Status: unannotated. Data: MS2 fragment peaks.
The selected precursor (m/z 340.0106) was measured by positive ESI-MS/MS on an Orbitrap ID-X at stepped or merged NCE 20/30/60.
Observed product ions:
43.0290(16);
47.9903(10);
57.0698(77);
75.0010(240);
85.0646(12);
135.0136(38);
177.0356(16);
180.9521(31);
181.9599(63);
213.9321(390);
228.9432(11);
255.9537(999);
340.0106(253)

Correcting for [M+H]+, the parent compound comes out at 340.0106 - 1.0073 = 339.0033 Da.
The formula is C13H14BrN3OS (-2.3 ppm, RDBE 8).
Breaking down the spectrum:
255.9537 C8H7BrN3S+, loss of C5H8O
57.0698 C4H9+, loss of C9H6BrN3OS; butyl cation
Suggested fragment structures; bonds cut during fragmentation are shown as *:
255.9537 *Nc1nc(-c2ccc(Br)cc2)ns1
57.0698 *CC(C)C
These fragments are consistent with N-[3-(4-bromophenyl)-1,2,4-thiadiazol-5-yl]-3-methylbutanamide, C13H14BrN3OS (C(C(=O)Nc1nc(-c2ccc(Br)cc2)ns1)C(C)C).
